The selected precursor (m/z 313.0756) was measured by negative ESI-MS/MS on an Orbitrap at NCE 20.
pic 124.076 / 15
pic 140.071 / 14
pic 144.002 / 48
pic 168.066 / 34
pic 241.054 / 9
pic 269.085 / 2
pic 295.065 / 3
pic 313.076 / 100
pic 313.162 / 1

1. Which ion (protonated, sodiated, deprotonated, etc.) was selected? [M-H]-
2. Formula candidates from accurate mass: C14H16ClFN2O3 (-1.5 ppm), C17H15ClN2O2 (+2.1 ppm), C7H16ClFN8OS (-3.7 ppm), C9H19ClN4O4S (+4.2 ppm); 32 CHNOPSFCl formulas within 5 ppm
3. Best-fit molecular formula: C14H16ClFN2O3
4. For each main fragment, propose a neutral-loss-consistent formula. 295.065 C14H13ClFN2O2-, 168.066 C8H10NO3-, 144.002 C6H4ClFN-, 140.071 C7H10NO2-, 124.076 C7H10NO-
5. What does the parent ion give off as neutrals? H2O (water) to 295.065
6. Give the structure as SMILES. CC1(C(=O)O)CCCN1CC(=O)Nc1ccc(F)cc1Cl
